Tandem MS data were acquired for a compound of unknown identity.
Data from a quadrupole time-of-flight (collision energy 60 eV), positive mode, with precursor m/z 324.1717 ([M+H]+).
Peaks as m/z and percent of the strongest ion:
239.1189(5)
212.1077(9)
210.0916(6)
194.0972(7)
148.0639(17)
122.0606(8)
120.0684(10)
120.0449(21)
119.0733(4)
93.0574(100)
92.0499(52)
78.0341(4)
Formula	C19H21N3O2
Smiles	Cc1ccc(C(=O)NC(Cc2ccccc2)C(=O)NC2CC2)cn1
